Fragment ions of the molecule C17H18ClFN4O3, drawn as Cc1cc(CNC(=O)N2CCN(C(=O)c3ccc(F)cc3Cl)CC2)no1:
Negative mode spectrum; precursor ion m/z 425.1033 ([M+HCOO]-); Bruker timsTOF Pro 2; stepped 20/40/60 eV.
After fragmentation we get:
abundant (>30%):
82.030 [C4H4NO-] / 241.055 [C11H11ClFN2O-] / 379.098 [C17H17ClFN4O3-]
low abundance (<5%):
128.992 [C6H3ClF-]
Ion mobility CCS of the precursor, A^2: 200.0
